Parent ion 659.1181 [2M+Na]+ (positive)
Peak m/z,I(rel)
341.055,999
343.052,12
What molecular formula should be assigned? C13H13F3N2O2S. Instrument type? Bruker timsTOF Pro 2. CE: 40 eV. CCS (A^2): 231.6.
